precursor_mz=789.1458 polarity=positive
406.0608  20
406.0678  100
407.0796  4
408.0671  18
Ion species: [2M+Na]+
Neutral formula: C16H18FN3O3S2
Note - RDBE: 9
Instrument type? Bruker timsTOF Pro 2
Which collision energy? 20 eV
CCS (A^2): 287.8
